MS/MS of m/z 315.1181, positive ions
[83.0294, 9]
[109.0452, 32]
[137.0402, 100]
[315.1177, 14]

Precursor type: [M+H]+. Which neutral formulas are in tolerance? C16H23ClO2S (+0.3 ppm), C14H19FN2O3S (+2.5 ppm), C12H21F2O5P (+4.3 ppm), C14H14N6O3 (-6.1 ppm), C11H23FN2O3S2 (-8.2 ppm); 51 CHNOPSFCl formulas within 10 ppm. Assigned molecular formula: C14H19FN2O3S. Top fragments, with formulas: 137.0402 C8H6FO+, 109.0452 C7H6F+. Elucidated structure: Cc1ccc(F)c(C(=O)N2CCN(S(C)(=O)=O)C(C)C2)c1. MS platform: Bruker timsTOF Pro 2. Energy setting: stepped 20/40/60 eV. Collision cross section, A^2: 165.0.
